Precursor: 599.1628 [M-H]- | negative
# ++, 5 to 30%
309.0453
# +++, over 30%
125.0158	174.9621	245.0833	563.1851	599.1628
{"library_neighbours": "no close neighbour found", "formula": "C31H29ClN6O3S", "rdbe": "20", "class": "Diazines / Pyrimidines and pyrimidine derivatives", "name": "Kira8", "smiles": "Cc1ccc2c(NS(=O)(=O)c3ccccc3Cl)cccc2c1Oc1ncccc1-c1ccnc(NC2CCCNC2)n1", "instrument": "Orbitrap ID-X", "collision_energy": "45% (normalized)"}
